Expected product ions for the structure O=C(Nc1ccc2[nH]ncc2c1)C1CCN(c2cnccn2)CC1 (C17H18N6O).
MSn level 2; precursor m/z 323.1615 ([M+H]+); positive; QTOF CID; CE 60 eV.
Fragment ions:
79.030 (Intensität 32); 80.050 (Intensität 9); 81.045 (Intensität 31); 82.053 (Intensität 6); 82.066 (Intensität 18); 93.058 (Intensität 8); 96.056 (Intensität 6); 105.045 (Intensität 11); 106.040 (Intensität 7); 107.061 (Intensität 21); 108.056 (Intensität 100); 117.045 (Intensität 9); 119.061 (Intensität 7); 120.056 (Intensität 10); 132.056 (Intensität 30); 134.072 (Intensität 53); 146.072 (Intensität 7); 160.087 (Intensität 8); 162.103 (Intensität 11).
